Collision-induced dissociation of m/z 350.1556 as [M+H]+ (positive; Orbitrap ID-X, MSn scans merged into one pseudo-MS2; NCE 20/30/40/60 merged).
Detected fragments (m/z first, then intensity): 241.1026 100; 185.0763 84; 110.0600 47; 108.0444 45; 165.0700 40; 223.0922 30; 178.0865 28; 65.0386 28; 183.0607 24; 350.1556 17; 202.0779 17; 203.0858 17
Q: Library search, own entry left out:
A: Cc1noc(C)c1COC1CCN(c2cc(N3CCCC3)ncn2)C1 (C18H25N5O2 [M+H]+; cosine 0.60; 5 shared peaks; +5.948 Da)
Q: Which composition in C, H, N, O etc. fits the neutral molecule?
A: C22H20FNO2
Q: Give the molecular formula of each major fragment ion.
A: 241.1026 C16H14FO+; 185.0763 C13H10F+; 110.0600 C6H8NO+
Q: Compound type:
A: Biphenyls and derivatives
Q: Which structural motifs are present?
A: amide; phenol; benzene ring; aryl fluoride
Q: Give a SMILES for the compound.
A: O=C(CCCc1ccc(-c2ccccc2F)cc1)Nc1ccc(O)cc1
Q: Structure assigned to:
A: CMPD1
